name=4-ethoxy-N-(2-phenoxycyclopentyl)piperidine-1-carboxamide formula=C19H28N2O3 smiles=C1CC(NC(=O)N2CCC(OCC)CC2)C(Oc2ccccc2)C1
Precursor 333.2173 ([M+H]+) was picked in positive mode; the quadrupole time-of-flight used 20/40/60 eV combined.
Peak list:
major, above 30% of base peak: m/z 84.0820 [C5H10N+]; 128.0715 [C6H10NO2+]; 130.1234 [C7H16NO+]; 156.1028 [C8H14NO2+]; 333.2178 [C19H29N2O3+]
moderate, 5-30%: m/z 112.1131 [C7H14N+]; 239.1764 [C13H23N2O2+]; 287.1763 [C17H23N2O2+]
minor, below 5%: m/z 82.0663 [C5H8N+]; 100.0403; 110.0611 [C6H8NO+]
Ion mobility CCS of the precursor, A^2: 186.4
